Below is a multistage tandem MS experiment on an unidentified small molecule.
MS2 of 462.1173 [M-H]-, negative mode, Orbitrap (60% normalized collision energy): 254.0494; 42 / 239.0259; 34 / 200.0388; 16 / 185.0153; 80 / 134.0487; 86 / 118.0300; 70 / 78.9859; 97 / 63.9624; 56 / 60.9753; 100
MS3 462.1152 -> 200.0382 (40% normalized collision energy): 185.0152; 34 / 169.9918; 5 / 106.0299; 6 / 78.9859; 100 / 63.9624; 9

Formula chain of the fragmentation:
C21H24N3O5S2- -(C13H14N2O2S)-> C8H10NO3S-
Formula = C21H25N3O5S2
Smiles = COc1ccc(N(C(C)C(=O)NN=Cc2ccc(OC3CSC3)cc2)S(C)(=O)=O)cc1
